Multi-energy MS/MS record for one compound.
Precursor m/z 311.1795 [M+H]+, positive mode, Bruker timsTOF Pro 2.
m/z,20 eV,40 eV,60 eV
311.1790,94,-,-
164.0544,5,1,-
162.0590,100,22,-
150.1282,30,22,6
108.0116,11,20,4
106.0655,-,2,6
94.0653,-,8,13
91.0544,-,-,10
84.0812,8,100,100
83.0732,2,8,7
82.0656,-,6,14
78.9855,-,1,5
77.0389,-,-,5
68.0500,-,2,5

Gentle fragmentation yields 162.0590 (C6H12NO2S+) as the main ion, while stronger fragmentation makes 84.0812 (C5H10N+) the main ion.
{"fragments": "162.0590 C6H12NO2S+, 150.1282 C10H16N+, 108.0116 C2H6NO2S+, 94.0653 C6H8N+, 84.0812 C5H10N+, 82.0656 C5H8N+", "formula": "C16H26N2O2S", "smiles": "CCCCc1ccc(NC2CCN(S(C)(=O)=O)CC2)cc1"}
